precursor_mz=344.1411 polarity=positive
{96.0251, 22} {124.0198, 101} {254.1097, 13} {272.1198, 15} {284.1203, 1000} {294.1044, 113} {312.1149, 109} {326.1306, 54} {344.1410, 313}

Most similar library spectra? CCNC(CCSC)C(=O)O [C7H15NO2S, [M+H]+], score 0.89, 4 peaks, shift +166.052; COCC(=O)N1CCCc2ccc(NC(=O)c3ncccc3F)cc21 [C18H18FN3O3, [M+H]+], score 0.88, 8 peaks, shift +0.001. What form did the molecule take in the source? [M+H]+. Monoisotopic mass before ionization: 343.1332. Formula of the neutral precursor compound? C18H18FN3O3. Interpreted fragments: 326.1306 C18H17FN3O2+, 312.1149 C17H15FN3O2+, 294.1044 C17H13FN3O+, 284.1203 C16H15FN3O+, 124.0198 C6H3FNO+. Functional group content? amide; methoxy; benzene ring; pyridine; aryl fluoride. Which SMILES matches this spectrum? COCC(=O)N1CCCc2ccc(NC(=O)c3ccc(F)cn3)cc21. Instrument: Bruker timsTOF Pro 2. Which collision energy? 20 eV. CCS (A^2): 180.3.
